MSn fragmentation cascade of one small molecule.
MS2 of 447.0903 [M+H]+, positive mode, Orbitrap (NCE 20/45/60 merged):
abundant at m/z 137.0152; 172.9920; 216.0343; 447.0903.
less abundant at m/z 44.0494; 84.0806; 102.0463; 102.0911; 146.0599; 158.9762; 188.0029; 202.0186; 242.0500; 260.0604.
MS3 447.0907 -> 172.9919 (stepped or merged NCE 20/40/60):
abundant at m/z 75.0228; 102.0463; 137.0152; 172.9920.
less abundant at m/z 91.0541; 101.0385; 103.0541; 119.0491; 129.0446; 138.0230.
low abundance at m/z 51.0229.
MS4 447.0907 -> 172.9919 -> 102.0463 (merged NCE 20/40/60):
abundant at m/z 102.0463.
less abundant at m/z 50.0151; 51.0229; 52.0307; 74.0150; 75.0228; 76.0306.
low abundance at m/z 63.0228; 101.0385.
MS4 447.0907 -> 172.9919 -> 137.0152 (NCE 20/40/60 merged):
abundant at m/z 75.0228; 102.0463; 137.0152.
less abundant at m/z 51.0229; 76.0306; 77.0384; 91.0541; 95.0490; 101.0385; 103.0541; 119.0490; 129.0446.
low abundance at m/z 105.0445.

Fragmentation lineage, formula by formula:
C19H25Cl2N2O4S+ -(C11H18N2O4S)-> C8H7Cl2+ -(Cl2H)-> C8H6+
C19H25Cl2N2O4S+ -(C11H18N2O4S)-> C8H7Cl2+ -(ClH)-> C8H6Cl+
Formula	C19H24Cl2N2O4S
Smiles	CN(CCc1ccc(Cl)c(Cl)c1)CC(O)COc1ccc(NS(C)(=O)=O)cc1
